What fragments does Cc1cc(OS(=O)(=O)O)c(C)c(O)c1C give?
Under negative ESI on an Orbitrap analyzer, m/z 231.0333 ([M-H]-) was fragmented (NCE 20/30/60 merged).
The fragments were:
[231.032, 100]
[167.071, 3]
[151.076, 89]
[149.061, 2]
[136.053, 2]
[80.965, 7]
[79.957, 32]
[55.019, 10]
